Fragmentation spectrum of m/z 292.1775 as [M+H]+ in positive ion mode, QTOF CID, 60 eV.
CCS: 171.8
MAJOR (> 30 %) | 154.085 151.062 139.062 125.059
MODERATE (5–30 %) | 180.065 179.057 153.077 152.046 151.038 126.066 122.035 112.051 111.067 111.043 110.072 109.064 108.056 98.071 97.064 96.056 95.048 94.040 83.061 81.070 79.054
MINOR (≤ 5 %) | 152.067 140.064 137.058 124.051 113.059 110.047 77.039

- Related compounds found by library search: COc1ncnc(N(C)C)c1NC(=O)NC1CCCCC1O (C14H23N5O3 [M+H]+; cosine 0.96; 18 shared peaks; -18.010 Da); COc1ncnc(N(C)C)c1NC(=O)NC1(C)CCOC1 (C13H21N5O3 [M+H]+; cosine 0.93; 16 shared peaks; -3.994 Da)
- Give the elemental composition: C14H21N5O2
- Peak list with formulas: 151.062 C6H7N4O+; 151.038 C6H5N3O2+; 139.062 C5H7N4O+; 126.066 C5H8N3O+; 96.056 C4H6N3+
- Give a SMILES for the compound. COc1ncnc(N(C)C)c1NC(=O)NC1CC=CCC1
